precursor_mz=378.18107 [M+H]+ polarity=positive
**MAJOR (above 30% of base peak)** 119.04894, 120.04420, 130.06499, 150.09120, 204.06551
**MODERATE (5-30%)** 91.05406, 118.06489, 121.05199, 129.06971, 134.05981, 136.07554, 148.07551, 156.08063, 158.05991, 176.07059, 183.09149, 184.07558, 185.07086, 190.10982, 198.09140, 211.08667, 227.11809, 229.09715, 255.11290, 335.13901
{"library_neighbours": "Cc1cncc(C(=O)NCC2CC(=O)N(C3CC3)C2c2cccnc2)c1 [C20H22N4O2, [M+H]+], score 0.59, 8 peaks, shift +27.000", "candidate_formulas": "C14H24F5N3O3 (0.0 ppm), C20H25F2N3S (+0.2 ppm), C22H23N3O3 (-0.4 ppm), C14H25ClFN7O2 (-1.2 ppm), C15H20FN9O2 (+3.7 ppm); 33 CHNOPSFCl formulas within 5 ppm", "formula": "C22H23N3O3", "fragments": "130.06499 C9H8N+, 120.04420 C7H6NO+, 119.04894 C8H7O+", "smiles": "COc1ccccc1N1CCN(C(=O)c2cc(-c3ccc(C)cc3)on2)CC1", "name": "1-(2-methoxyphenyl)-4-{[5-(4-methylphenyl)-3-isoxazolyl]carbonyl}piperazine", "instrument": "Orbitrap ID-X", "collision_energy": "NCE 60%"}
